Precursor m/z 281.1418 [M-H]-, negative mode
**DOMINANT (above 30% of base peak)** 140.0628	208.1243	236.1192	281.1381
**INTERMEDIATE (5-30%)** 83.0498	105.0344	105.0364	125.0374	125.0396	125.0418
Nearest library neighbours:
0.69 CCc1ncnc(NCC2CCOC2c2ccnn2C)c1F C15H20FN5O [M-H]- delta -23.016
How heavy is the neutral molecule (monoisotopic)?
282.1492
Best-fit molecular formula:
C13H19FN4O2
Annotated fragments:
236.1192 C12H15FN3O-, 208.1243 C11H15FN3-, 140.0628 C6H7FN3-, 83.0498 C5H7O-
Tentative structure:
CCc1ncnc(N2CCC(C(O)C(N)=O)CC2)c1F
MS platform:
Bruker timsTOF Pro 2
Collision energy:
20/40/60 eV combined
Collision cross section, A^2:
170.6
